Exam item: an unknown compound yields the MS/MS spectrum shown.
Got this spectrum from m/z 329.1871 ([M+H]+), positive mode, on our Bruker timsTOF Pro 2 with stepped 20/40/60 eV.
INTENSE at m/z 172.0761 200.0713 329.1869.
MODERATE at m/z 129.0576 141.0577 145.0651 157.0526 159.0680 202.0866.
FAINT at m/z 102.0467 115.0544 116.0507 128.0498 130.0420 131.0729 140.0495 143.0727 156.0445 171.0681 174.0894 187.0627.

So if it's [M+H]+, the molecule itself is 329.1871 - 1.0073 = 328.1798 Da.
10 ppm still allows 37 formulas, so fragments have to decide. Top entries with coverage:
C10H26FN6O3P +3.1 ppm, 72%
C19H24N2O3 +3.4 ppm, 97%
C9H22F2N8O3 +4.7 ppm, 75%
C16H26ClFN4 -9.7 ppm, 53%
Most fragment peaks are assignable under C19H24N2O3, so it is kept (+3.4 ppm, RDBE 9).
What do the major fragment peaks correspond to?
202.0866 C12H12NO2+, loss of C7H13NO
200.0713 C12H10NO2+, loss of C7H15NO
172.0761 C11H10NO+, loss of C8H15NO2
159.0680 C10H9NO+, loss of C9H16NO2
157.0526 C10H7NO+, loss of C9H18NO2
141.0577 C10H7N+, loss of C9H18NO3
129.0576 C9H7N+, loss of C10H18NO3
Possible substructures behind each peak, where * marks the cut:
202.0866 *C(=O)c1cc2ccc(OC)cc2nc1C
200.0713 *C(=O)c1cc2ccc(OC)cc2nc1C
172.0761 *c1cc2ccc(OC)cc2nc1C
141.0577 *c1ccc2cc(*)c(C)nc2c1
The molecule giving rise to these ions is CCN(CC1CCOC1)C(=O)c1cc2ccc(OC)cc2nc1C (C19H24N2O3).
